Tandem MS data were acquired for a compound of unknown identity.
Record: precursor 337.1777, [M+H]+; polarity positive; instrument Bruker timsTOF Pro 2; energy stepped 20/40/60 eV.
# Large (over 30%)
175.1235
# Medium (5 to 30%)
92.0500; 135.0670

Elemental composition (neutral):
C18H20N6O
Which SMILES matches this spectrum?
O=C(Nc1ccnc2ccnn12)C1CCCCN1Cc1cccnc1
Title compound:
N-{pyrazolo[1,5-a]pyrimidin-7-yl}-1-[(pyridin-3-yl)methyl]piperidine-2-carboxamide
